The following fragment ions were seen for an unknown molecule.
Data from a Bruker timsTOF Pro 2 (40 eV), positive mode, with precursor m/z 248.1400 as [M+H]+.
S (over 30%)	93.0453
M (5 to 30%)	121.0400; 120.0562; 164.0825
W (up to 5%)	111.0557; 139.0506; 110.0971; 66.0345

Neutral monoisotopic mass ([M+H]+): 248.1400 - 1.0073 = 247.1327 Da
A 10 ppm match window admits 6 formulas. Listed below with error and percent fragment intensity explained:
C10H18FN3O3 -2.0 ppm, 7%
C13H17N3O2 +2.6 ppm, 100%
C11H22NO3P -4.1 ppm, 4%
C8H18ClN7 +6.1 ppm, 17%
Record: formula C13H17N3O2; mass accuracy +2.6 ppm; RDBE 7; chosen by fragment support.
Assign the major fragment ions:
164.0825 C8H10N3O+, loss of C5H8O
121.0400 C6H5N2O+, loss of C7H13NO
120.0562 C6H6N3+, loss of C7H12O2
110.0971 C7H12N+, loss of C6H6N2O2
93.0453 C5H5N2+, loss of C8H13NO2
Proposed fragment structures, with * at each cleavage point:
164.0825 *CCN(*)C(=O)c1cc(N)ccn1
121.0400 *C(=O)c1cc(N)ccn1
93.0453 *c1cc(N)ccn1
Hence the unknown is Nc1ccnc(C(=O)N2CCOC3CCCC32)c1, corresponding to C13H17N3O2.
